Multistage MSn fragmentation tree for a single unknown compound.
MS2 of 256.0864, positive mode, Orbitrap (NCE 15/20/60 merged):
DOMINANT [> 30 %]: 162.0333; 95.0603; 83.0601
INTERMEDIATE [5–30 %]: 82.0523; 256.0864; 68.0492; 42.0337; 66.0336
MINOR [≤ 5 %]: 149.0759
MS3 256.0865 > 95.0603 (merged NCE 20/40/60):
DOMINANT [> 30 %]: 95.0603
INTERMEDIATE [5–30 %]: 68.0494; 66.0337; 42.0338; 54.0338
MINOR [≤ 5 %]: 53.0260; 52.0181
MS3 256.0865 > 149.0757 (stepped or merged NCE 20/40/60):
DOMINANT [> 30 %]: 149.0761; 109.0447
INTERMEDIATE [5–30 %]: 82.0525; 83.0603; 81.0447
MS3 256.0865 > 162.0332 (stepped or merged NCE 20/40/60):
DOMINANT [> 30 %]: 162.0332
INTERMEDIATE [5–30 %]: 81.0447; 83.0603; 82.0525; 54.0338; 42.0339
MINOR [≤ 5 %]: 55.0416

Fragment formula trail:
C9H14N5O2S+ -(C4H7N3O2S)-> C5H7N2+
C9H14N5O2S+ -(C5H6N2)-> C4H8N3O2S+
{"adduct": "[M+H]+", "formula": "C9H13N5O2S", "smiles": "Cc1[nH]ncc1CNS(=O)(=O)c1cn(C)cn1"}
